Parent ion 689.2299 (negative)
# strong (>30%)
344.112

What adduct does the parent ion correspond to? [2M-H]-. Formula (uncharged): C16H18F3NO4. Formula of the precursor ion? C32H35F6N2O8-. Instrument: Bruker timsTOF Pro 2. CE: 20 eV. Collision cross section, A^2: 240.6.
